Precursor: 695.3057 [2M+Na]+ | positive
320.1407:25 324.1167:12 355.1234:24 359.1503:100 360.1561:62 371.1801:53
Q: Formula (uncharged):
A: C19H20N4O2
Q: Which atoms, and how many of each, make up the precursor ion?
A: C38H40N8NaO4+
Q: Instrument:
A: Bruker timsTOF Pro 2
Q: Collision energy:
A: 40 eV
Q: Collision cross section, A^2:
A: 254.9
